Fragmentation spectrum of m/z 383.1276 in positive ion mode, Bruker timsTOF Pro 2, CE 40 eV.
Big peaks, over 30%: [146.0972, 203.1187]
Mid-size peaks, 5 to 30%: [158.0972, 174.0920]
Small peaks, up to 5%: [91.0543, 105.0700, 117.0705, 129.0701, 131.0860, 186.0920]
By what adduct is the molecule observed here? [M+H]+
From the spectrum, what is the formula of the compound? C20H19ClN4O2
Notes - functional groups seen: amide, tertiary amine, benzene ring, pyrrolidine, aryl chloride
Which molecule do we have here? 1-{[3-(4-chlorophenyl)-1,2,4-oxadiazol-5-yl]methyl}-3-phenylpyrrolidine-3-carboxamide
Proposed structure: NC(=O)C1(c2ccccc2)CCN(Cc2nc(-c3ccc(Cl)cc3)no2)C1
